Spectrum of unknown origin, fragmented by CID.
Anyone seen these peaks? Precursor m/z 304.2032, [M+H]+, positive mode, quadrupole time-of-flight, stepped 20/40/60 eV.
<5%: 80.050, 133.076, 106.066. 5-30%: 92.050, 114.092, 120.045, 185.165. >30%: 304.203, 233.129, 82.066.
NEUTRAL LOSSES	C4H9N (pyrrolidine) to 233.129
FORMULA	C17H25N3O2
SMILES	COC1CC(CN2CCCC2)N(C(=O)Cc2cccnc2)C1
NAME	1-[(2S,4S)-4-methoxy-2-[(pyrrolidin-1-yl)methyl]pyrrolidin-1-yl]-2-(pyridin-3-yl)ethan-1-one
